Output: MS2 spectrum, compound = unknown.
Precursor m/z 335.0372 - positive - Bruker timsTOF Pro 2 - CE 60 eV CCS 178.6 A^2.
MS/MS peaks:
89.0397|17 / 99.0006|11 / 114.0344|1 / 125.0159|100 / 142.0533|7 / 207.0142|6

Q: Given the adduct [M+H]+, what is the neutral mass? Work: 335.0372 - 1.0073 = 334.0299 Da.
Exam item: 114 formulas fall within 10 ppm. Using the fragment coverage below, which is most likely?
C14H8ClF5N2 +0.9 ppm, 100%
C12H5ClF2N8 +1.6 ppm, 100%
C14H11ClN4O2S +2.4 ppm, 100%
The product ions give C14H11ClN4O2S and C14H8ClF5N2 the same support; formula: C14H11ClN4O2S (+2.4 ppm, RDBE 11).
Going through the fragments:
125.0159 C7H6Cl+, loss of C7H6N4O2S; chlorobenzyl
89.0397 C7H5+, loss of C7H7ClN4O2S
Candidate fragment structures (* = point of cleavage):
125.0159 *Cc1ccc(Cl)cc1
89.0397 *Cc1ccc(*)cc1
The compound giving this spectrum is (4-chlorophenyl)methyl 2-[2-(4H-1,2,4-triazol-3-yl)-1,3-thiazol-4-yl]acetate, C14H11ClN4O2S, SMILES O=C(Cc1csc(-c2nnc[nH]2)n1)OCc1ccc(Cl)cc1.
